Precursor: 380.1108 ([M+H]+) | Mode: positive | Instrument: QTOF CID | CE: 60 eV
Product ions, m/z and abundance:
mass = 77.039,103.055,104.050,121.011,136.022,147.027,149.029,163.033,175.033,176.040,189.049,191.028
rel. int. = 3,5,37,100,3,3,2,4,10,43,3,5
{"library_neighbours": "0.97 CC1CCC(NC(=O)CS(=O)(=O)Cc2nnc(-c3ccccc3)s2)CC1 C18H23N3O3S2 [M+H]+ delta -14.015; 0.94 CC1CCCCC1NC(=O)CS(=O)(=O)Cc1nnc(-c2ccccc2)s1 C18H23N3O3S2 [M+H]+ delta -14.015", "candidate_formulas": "C19H16F3NO4 (+1.0 ppm), C17H21N3O3S2 (+2.9 ppm), C13H27ClFNO4S2 (-5.0 ppm); 130 CHNOPSFCl formulas within 10 ppm", "formula": "C17H21N3O3S2", "fragments": "176.040 C9H8N2S+; 175.033 C9H7N2S+; 163.033 C8H7N2S+; 77.039 C6H5+", "smiles": "O=C(CS(=O)(=O)Cc1nnc(-c2ccccc2)s1)NC1CCCCC1"}
